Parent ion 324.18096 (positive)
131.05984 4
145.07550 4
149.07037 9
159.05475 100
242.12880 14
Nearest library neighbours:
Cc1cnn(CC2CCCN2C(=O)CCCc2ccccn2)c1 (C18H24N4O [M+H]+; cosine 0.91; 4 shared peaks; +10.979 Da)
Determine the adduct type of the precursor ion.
[M+H]+
Exact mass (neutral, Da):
323.1746
Molecular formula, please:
C18H21N5O
Precursor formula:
C18H22N5O+
Calc. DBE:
11
What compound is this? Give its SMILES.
Cc1nccn1CC1CCCN1C(=O)c1ccc2c(c1)ncn2C
Instrument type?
Orbitrap ID-X
CE:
60% (normalized)
